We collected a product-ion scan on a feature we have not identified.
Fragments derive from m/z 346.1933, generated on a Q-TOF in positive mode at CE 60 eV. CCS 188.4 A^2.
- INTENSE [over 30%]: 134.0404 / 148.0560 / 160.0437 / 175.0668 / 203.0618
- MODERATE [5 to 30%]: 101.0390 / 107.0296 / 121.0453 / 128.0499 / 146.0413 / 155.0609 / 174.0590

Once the [M+H]+ adduct is accounted for, M = 346.1933 - 1.0073 = 345.1860 Da.
For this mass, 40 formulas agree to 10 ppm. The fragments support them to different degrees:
C19H24FN3O2 +2.2 ppm, 100%
C12H21F2N9O +6.7 ppm, 63%
C14H27N5O3S +7.4 ppm, 66%
Annotation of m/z 107.0296 as C7H4F+ requires C19H24FN3O2; C14H27N5O3S cannot supply it.
Fragment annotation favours C19H24FN3O2, with a +2.2 ppm error and RDBE of 9.
The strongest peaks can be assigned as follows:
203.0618 C11H8FN2O+, loss of C8H17NO
175.0668 C10H8FN2+, loss of C9H17NO2
174.0590 C10H7FN2+, loss of C9H18NO2
160.0437 C9H5FN2+, loss of C10H20NO2
155.0609 C10H7N2+, loss of C9H18FNO2
148.0560 C9H7FN+, loss of C10H18N2O2
134.0404 C8H5FN+, loss of C11H20N2O2
The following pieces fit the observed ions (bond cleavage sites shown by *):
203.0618 *C(=O)c1cc(-c2cnn(C)c2)ccc1F
175.0668 *c1cc(-c2cnn(C)c2)ccc1F
174.0590 *c1cc(-c2cnn(C)c2)ccc1F
160.0437 *c1cc(-c2cnn(*)c2)ccc1F
Best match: rac-2-fluoro-N-{2-[(1R,2R)-2-hydroxycyclohexyl]ethyl}-5-(1-methyl-1H-pyrazol-4-yl)benzamide (C19H24FN3O2), SMILES OC1CCCCC1CCNC(=O)c1cc(-c2cnn(C)c2)ccc1F
